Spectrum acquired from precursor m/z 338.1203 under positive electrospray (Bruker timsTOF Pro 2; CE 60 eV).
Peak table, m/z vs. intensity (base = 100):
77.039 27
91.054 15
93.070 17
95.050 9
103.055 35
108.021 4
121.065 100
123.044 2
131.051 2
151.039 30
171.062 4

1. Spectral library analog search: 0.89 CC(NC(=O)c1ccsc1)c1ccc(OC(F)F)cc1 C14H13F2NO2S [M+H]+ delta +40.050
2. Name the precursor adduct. [M+H]+
3. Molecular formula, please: C17H17F2NO4
4. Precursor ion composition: C17H18F2NO4+
5. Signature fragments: 91.054 = benzyl/tropylium, 77.039 = phenyl
6. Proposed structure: COc1ccc(C(=O)NC(C)c2ccc(OC(F)F)cc2)c(O)c1
7. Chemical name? N-{1-[4-(difluoromethoxy)phenyl]ethyl}-2-hydroxy-4-methoxybenzamide
